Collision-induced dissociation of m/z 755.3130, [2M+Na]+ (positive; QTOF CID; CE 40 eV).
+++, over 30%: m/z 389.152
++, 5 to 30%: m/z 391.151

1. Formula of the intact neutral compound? C18H26N2O4S
2. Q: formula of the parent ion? C36H52N4NaO8S2+
